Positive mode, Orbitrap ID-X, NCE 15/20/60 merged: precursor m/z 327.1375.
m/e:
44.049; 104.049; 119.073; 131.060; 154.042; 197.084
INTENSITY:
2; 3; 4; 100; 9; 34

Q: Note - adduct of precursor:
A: [M+H]+
Q: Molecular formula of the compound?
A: C18H19ClN4
Q: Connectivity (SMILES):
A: Clc1ccc(N2CCN(Cc3c[nH]c4ncccc34)CC2)cc1
